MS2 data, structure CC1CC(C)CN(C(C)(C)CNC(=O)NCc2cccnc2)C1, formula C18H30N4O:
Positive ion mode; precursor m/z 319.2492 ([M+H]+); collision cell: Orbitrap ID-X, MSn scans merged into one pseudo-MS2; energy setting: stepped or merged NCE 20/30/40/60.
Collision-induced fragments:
         m/z           RA   assignment
    319.2495           79   C18H31N4O+
    206.1290           88   C11H16N3O+
    185.2014           10    C11H25N2+
    135.0552           85     C7H7N2O+
    114.1276           34      C7H16N+
     93.0573           51       C6H7N+
     92.0494           18       C6H6N+
     72.0806          100      C4H10N+
     67.0416            4       C4H5N+
     66.0463            4        C5H6+
     65.0385            6        C5H5+
     57.0572            4       C3H7N+
     55.0541           53        C4H7+
